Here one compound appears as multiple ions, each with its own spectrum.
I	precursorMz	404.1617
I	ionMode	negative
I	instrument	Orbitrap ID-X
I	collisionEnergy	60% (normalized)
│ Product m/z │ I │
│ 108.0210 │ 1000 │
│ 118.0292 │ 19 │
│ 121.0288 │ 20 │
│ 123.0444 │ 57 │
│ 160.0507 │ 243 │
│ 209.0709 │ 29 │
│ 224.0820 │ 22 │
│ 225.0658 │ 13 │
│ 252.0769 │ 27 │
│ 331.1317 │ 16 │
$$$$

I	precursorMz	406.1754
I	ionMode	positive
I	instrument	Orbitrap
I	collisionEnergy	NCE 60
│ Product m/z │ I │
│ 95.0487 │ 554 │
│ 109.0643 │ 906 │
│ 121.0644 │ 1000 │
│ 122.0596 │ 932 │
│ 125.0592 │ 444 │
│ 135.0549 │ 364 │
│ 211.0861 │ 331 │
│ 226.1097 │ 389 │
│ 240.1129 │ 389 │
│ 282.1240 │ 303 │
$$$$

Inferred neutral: 405.1690 from 404.1617 as [M-H]-, 405.1681 from 406.1754 as [M+H]+
Question: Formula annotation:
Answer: C23H23N3O4
Question: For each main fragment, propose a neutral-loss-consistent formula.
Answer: from the [M+H]+ precursor, 125.0592 C7H9O2+; 122.0596 C7H8NO+; 121.0644 C8H9O+; 109.0643 C7H9O+; 95.0487 C6H7O+
Question: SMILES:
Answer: COc1ccc(OCC(=O)Nc2c(C#N)c(C)c(C)n2-c2ccc(OC)cc2)cc1
